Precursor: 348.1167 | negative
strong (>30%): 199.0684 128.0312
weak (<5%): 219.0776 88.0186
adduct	[M-H]-
neutral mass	349.1238
candidate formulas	C8H19F3N7O3P (+0.2 ppm), C17H17F2N3O3 (+0.5 ppm), C23H15N3O (+7.1 ppm), C15H25ClNO4P (+8.6 ppm); 78 CHNOPSFCl formulas within 10 ppm
formula	C17H17F2N3O3
fragments	219.0776 C11H11N2O3-; 199.0684 C9H9F2N2O-; 128.0312 C6H4F2N-
smiles	COc1cccc(CC(=O)N(C)CC(=O)Nc2cc(F)cc(F)c2)n1
instrument	Bruker timsTOF Pro 2
collision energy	40 eV
ccs	186.1
